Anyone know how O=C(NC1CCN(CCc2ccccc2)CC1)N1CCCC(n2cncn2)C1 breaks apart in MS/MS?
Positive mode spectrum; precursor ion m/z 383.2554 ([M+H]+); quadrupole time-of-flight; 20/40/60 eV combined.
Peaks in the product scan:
      M/Z         I
===================
 231.1499       100
 105.0704        40
 383.2558        10
 188.1437         7
 139.0871         5
 153.1140         4
  84.0815         3
  79.0548         3
 103.0548         3
  77.0393         2
